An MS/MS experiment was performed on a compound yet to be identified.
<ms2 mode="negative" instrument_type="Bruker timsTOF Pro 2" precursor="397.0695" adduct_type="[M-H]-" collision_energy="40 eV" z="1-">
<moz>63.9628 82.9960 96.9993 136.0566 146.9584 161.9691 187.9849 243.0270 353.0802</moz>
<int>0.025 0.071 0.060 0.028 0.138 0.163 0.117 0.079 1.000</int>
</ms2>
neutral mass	398.0770
precursor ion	C17H18FN2O4S2-
fragments	353.0802 C16H18FN2O2S2-; 243.0270 C9H11N2O2S2-; 187.9849 C6H6NO2S2-; 161.9691 C4H4NO2S2-; 146.9584 C4H3O2S2-; 96.9993 C4H3NS-; 82.9960 C4H3S-
neutral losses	CO2 (carbon dioxide) to 353.0802
formula	C17H19FN2O4S2
rdbe	9
groups	carboxylic acid, tertiary amine, sulfonamide, benzene ring, piperidine, thiophene, aryl fluoride
smiles	O=C(O)C(c1ccc(F)cc1)N1CCC(NS(=O)(=O)c2cccs2)CC1
